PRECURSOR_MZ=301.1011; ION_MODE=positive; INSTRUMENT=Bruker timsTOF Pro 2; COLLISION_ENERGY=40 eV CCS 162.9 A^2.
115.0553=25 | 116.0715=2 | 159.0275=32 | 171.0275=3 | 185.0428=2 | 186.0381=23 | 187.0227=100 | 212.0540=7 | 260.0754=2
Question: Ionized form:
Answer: [M+H]+
Question: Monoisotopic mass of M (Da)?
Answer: 300.0932
Question: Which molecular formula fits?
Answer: C16H16N2O2S
Question: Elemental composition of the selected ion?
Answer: C16H17N2O2S+
Question: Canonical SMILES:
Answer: CC(=O)N1CC(NC(=O)c2cscc2-c2ccccc2)C1
